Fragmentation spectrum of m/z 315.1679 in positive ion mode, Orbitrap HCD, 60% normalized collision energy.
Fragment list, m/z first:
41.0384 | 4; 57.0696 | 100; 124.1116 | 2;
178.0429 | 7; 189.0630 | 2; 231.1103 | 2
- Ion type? [M+H]+
- Empirical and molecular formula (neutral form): C16H21F3N2O
- Substructures: amide; aniline nitrogen; benzene ring; pyrrolidine; trifluoromethyl
- Can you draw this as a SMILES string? N1(c2ccc(C(F)(F)F)cc2NC(=O)C(C)(C)C)CCCC1
- What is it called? 2,2-dimethyl-N-[2-(1-pyrrolidinyl)-5-(trifluoromethyl)phenyl]propanamide
